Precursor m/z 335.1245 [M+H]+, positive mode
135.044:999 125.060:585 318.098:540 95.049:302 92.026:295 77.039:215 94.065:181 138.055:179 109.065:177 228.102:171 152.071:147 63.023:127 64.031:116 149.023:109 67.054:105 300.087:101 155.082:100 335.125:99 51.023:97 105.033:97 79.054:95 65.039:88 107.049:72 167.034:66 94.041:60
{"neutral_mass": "334.1165", "formula": "C16H18N2O6", "fragments": "318.098 C16H16NO6+; 138.055 C7H8NO2+; 135.044 C8H7O2+; 125.060 C7H9O2+; 95.049 C6H7O+; 94.065 C6H8N+; 92.026 C6H4O+; 77.039 C6H5+", "rdbe": "9", "smiles": "COc1cccc(C(=O)NC2CC(N)(C(=O)O)C3C(C(=O)O)C23)c1", "name": "(1S,2S,4S,5R,6S)-2-amino-4-((3-methoxybenzene-1-carbonyl)amino)bicyclo(3.1.0)hexane-2,6-dicarboxylic acid", "instrument": "Orbitrap ID-X, MSn scans merged into one pseudo-MS2", "collision_energy": "merged NCE 15/20/40/60"}
